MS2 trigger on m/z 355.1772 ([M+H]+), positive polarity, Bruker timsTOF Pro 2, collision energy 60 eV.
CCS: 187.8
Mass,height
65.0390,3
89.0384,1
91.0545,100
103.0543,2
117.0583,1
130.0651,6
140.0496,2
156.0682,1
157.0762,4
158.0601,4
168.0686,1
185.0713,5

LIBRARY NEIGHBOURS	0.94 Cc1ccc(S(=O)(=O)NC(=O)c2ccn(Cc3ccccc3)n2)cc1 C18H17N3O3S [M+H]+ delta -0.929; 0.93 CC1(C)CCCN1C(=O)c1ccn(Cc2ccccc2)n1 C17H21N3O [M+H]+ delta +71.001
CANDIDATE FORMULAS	C19H22N4O3 (+2.1 ppm), C17H24F2N4S (+2.7 ppm), C17H32Cl2O3 (-8.3 ppm), C17H21F3N4O (+9.0 ppm); 51 CHNOPSFCl formulas within 10 ppm
FORMULA	C19H22N4O3
FRAGMENTS	185.0713 C11H9N2O+; 157.0762 C10H9N2+; 91.0545 C7H7+
GROUPS	amide; benzene ring; pyrrolidine; pyrazole
SMILES	C(=O)(c1ccn(Cc2ccccc2)n1)N1CC2COCCC2(C(N)=O)C1
